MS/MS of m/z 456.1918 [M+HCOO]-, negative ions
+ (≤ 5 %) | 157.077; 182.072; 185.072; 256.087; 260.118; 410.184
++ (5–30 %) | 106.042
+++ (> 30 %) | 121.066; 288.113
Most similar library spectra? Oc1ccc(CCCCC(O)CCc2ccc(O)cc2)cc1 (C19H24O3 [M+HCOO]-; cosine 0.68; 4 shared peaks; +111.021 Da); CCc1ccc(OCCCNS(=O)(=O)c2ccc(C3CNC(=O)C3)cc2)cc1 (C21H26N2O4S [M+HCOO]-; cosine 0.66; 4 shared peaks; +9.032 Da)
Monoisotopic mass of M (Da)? 411.1947
Formulas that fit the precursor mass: C26H25N3O2 (-2.6 ppm), C18H32ClF2N3OS (+3.2 ppm), C20H30ClF4NO (-3.9 ppm), C13H24F3N9O3 (-4.4 ppm); 45 CHNOPSFCl formulas within 5 ppm
Predicted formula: C26H25N3O2
Fragment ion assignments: 288.113 C18H14N3O-; 157.077 C10H9N2-; 121.066 C8H9O-
Annotated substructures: amide, benzene ring, pyridine
Which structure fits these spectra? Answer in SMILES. CCc1ccc(OCc2ccccc2C(=O)Nc2ccc3nc(C)cc(N)c3c2)cc1
Instrument: Orbitrap ID-X, MSn scans merged into one pseudo-MS2
Which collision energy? NCE 15/20/40/60 merged
